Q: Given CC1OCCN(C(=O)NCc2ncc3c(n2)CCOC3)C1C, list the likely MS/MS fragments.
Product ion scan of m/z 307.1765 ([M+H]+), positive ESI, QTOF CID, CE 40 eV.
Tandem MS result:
70.0292 3 C3H4NO+
86.0608 4 C4H8NO+
88.0397 2 C3H6NO2+
116.1077 15 C6H14NO+
119.0613 10 C7H7N2+
122.0610 90 C7H8NO+
142.0870 2 C7H12NO2+
162.0671 66 C8H8N3O+
192.0778 100 C9H10N3O2+
